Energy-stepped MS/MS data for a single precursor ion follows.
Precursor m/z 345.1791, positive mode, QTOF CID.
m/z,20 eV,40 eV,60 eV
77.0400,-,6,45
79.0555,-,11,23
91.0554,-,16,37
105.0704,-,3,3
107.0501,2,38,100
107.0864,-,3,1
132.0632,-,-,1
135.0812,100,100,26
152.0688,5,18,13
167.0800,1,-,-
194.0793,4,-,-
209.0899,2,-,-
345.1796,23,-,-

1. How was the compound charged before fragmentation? [M+H]+
2. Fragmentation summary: 152.0688 C6H9F3N+
3. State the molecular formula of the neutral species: C17H23F3N2O2
4. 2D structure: FC(F)(F)C1CCC(NCc2cccc(OCC)c2)CN1C(C)=O
